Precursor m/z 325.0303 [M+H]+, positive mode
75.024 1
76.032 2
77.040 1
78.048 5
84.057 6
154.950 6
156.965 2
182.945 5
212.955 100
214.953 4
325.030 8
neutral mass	324.0222
formula	C12H13BrN4O2
fragments	212.955 C8H6BrO2+; 182.945 C7H4BrO+; 154.950 C6H4Br+; 84.057 C3H6N3+; 78.048 C6H6+
groups	secondary amine; benzene ring; aryl bromide
smiles	N(Cc1cc(Br)c2c(c1)OCO2)Cc1nncn1C
instrument	Bruker timsTOF Pro 2
collision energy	stepped 20/40/60 eV
ccs	157.4
